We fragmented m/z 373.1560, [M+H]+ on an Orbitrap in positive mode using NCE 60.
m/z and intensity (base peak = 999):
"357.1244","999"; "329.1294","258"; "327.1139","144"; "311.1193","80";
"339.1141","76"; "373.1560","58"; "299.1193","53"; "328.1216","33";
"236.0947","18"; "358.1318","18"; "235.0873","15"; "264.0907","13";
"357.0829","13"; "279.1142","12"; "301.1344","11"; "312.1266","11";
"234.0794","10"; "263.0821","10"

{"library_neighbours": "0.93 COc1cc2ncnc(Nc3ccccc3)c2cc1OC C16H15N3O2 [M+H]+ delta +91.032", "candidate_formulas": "C11H23F2N6O4P (+0.2 ppm), C23H20N2O3 (+3.6 ppm), C23H20F4 (-3.7 ppm); 48 CHNOPSFCl formulas within 5 ppm", "formula": "C23H20N2O3", "fragments": "357.1244 C22H17N2O3+; 339.1141 C22H15N2O2+; 329.1294 C21H17N2O2+; 327.1139 C21H15N2O2+; 311.1193 C21H15N2O+", "class": "Benzenoids > Benzene and substituted derivatives > Diphenylethers", "smiles": "COc1cc2nccc(Nc3cccc(Oc4ccccc4)c3)c2cc1OC"}
